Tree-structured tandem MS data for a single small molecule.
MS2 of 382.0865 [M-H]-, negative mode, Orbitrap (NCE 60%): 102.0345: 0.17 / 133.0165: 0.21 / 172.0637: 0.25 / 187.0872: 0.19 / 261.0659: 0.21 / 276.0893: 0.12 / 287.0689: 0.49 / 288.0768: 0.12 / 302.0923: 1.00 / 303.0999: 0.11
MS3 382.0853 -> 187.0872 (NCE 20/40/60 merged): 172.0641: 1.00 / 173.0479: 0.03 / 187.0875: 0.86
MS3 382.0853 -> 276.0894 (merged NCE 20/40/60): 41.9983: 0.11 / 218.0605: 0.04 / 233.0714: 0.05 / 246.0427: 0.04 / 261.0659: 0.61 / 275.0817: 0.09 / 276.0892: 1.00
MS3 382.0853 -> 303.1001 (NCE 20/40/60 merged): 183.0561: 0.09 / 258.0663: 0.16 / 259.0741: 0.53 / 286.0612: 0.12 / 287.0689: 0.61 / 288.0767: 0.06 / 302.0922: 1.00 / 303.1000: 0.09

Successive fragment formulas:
C19H16N3O4S- -(C8H5NO3S)-> C11H11N2O-
What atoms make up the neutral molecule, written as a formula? C19H17N3O4S. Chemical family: Organoheterocyclic compounds > Quinolines and derivatives > Quinolones and derivatives. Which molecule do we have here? NI-57. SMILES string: COc1cc(C#N)ccc1S(=O)(=O)Nc1ccc2c(c1)cc(C)c(=O)n2C.
